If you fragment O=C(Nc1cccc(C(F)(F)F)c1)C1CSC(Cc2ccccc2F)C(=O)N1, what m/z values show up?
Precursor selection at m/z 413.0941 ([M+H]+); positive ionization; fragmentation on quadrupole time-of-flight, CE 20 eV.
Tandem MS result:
LARGE (above 30% of base peak): m/z 196.0595 [C10H11FNS+] 224.0544 [C11H11FNOS+] 385.1002 [C18H17F4N2OS+] 413.0955 [C19H17F4N2O2S+]
MEDIUM (5-30%): m/z 138.0717 [C8H9FN+] 179.0327 [C10H8FS+] 216.0627 [C10H9F3NO+] 282.0895
SMALL (below 5%): m/z 198.0561 226.0476 368.0735 [C18H14F4NOS+]
